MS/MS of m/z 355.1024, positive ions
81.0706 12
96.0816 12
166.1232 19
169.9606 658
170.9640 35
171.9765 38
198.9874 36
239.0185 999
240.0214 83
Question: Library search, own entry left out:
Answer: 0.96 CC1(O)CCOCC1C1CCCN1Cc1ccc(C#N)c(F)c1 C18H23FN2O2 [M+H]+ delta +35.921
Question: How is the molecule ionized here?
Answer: [M+H]+
Question: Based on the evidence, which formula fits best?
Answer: C16H23BrN2O2
Question: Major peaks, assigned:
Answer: 239.0185 C10H12BrN2+, 198.9874 C7H8BrN2+, 171.9765 C6H7BrN+, 169.9606 C6H5BrN+
Question: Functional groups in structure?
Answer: alcohol; tertiary amine; pyridine; pyrrolidine; aryl bromide
Question: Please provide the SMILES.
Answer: CC1(O)CCOCC1C1CCCN1Cc1cncc(Br)c1
Question: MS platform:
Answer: Bruker timsTOF Pro 2
Question: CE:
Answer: 40 eV
Question: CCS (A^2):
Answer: 173.1
